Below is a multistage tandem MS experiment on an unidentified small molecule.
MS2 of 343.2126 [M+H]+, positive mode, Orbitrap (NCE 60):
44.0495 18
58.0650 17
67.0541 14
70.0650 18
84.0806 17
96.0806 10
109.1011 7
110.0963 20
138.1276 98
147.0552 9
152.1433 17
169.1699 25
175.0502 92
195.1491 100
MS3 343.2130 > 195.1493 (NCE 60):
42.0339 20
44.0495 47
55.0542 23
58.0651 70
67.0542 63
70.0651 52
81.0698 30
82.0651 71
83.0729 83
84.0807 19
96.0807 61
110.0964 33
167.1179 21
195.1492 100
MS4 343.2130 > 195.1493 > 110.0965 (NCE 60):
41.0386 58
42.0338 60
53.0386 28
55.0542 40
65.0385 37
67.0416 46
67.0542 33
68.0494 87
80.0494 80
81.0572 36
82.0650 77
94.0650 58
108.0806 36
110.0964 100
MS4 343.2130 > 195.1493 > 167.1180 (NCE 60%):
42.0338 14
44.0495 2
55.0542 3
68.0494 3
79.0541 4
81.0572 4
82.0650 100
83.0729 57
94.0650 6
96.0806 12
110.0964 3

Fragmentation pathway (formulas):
C19H27N4O2+ -(C8H8N2O)-> C11H19N2O+ -(C4H7NO)-> C7H12N+
C19H27N4O2+ -(C8H8N2O)-> C11H19N2O+ -(C2H4)-> C9H15N2O+
FORMULA: C19H26N4O2
SMILES: Cc1nc2c(NC(=O)N3CCCC4(CCN(C)CC4)C3)cccc2o1
